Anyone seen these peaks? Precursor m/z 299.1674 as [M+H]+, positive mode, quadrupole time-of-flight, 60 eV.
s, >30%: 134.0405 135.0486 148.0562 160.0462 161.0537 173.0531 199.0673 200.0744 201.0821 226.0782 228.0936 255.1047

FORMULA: C17H19FN4
NAME: 2-ethyl-3-(4-fluorophenyl)-N,N,5-trimethylpyrazolo[1,5-a]pyrimidin-7-amine
SMILES: CCc1nn2c(N(C)C)cc(C)nc2c1-c1ccc(F)cc1
